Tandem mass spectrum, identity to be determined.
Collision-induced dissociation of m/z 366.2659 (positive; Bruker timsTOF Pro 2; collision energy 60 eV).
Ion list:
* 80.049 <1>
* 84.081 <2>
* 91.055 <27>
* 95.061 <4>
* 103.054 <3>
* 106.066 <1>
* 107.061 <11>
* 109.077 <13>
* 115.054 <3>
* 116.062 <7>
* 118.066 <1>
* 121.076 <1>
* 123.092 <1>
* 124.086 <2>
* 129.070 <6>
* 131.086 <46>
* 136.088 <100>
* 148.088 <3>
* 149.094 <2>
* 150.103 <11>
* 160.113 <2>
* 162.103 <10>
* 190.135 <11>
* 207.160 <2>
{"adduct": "[M+H]+", "formula": "C22H31N5", "smiles": "Cc1cc(N2CCC(NC3CCNC(c4ccccc4)C3)CC2)nc(C)n1"}
